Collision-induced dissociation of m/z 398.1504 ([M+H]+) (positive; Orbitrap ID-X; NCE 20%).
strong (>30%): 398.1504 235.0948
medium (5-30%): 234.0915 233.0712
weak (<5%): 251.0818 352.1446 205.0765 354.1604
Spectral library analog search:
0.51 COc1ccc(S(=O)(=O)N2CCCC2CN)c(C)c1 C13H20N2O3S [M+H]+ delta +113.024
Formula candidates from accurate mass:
C13H24FN5O6S (0.0 ppm), C24H19N3O3 (+1.2 ppm), C22H21F2N3S (+1.8 ppm), C16H23N5O5S (+2.9 ppm); 61 CHNOPSFCl formulas within 5 ppm
Give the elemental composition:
C24H19N3O3
What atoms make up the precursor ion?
C24H20N3O3+
Class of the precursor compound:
Carboxylic acids and derivatives / Amino acids, peptides, and analogues
Best-matching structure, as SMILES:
O=C(NC(Cc1ccccc1)C(=O)O)c1cc(-c2ccccn2)nc2ccccc12
